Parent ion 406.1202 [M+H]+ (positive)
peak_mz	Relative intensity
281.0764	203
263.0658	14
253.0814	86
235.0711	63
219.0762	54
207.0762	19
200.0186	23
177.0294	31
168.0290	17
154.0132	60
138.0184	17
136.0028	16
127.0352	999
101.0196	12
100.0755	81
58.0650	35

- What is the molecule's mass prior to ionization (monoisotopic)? 405.1136
- Which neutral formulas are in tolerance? C19H17F2N3O5 (-1.7 ppm), C19H23ClF3NOS (-2.9 ppm), C13H23Cl2F2N5O3 (-4.1 ppm); 86 CHNOPSFCl formulas within 5 ppm
- Composition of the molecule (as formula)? C19H17F2N3O5
- Assign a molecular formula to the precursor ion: C19H18F2N3O5+
- Superclass/class: Pyridines and derivatives / Pyridinecarboxylic acids and derivatives
- Substance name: Cabotegravir
- Can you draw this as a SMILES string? CC1COC2Cn3cc(C(=O)NCc4ccc(F)cc4F)c(=O)c(O)c3C(=O)N12
- Which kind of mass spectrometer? Orbitrap ID-X
- Energy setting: NCE 60%
